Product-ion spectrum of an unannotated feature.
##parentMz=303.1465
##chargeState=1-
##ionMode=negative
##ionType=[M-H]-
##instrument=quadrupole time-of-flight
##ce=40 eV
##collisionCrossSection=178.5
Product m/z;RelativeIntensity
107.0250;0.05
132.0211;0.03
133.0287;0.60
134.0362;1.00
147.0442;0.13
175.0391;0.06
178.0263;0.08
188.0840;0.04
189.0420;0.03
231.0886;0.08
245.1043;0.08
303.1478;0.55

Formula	C15H20N4O3
Smiles	CCC1CN(C(=O)c2ccc3[nH]c(=O)[nH]c3n2)CC(CC)O1
